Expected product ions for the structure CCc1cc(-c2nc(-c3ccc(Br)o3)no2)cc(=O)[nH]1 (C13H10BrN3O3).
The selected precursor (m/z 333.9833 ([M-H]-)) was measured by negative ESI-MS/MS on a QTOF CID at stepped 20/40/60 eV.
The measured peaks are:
333.9836: 100% / 78.9185: 37% /
226.0625: 33% / 254.0545: 13% /
304.9562: 10% / 183.0546: 9%
CCS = 174.4
